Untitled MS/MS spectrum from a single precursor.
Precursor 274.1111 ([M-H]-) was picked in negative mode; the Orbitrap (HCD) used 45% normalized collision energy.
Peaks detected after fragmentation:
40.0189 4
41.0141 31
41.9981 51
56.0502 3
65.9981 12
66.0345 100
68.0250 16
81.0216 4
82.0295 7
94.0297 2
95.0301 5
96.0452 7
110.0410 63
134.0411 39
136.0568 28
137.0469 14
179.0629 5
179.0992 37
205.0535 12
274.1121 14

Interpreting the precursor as [M-H]- gives M = 274.1111 + 1.0073, i.e. 275.1184 Da.
7 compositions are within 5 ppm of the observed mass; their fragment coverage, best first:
C13H14FN5O +0.5 ppm, 100%
C10H15F2N5O2 -3.7 ppm, 97%
C12H21NO4S -2.7 ppm, 84%
C13H22FNS2 +2.2 ppm, 50%
Fragment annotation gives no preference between C13H14FN5O and C10H15F2N5O2; C13H14FN5O is the formula (+0.5 ppm, RDBE 9).
With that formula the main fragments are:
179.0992 C10H12FN2-, loss of C3HN3O
134.0411 C8H5FN-, loss of C5H8N4O
110.0410 C6H5FN-, loss of C7H8N4O
66.0345 C4H4N-, loss of C9H9FN4O
41.9981 CNO-, loss of C12H13FN4; cyanate
Fragment-to-structure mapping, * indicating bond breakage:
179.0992 *N1CCN(c2ccc(F)cc2)CC1
110.0410 *N(*)c1ccc(F)cc1
Everything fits O=C(c1cn[nH]n1)N1CCN(c2ccc(F)cc2)CC1, a C13H14FN5O molecule.
